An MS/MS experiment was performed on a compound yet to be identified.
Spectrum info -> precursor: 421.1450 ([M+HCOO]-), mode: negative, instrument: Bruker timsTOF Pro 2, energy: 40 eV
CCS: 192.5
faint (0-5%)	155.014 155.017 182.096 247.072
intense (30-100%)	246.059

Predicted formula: C19H24N2O4S
SMILES: Cc1ccc(S(=O)(=O)N(CCC(=O)NCCCO)c2ccccc2)cc1
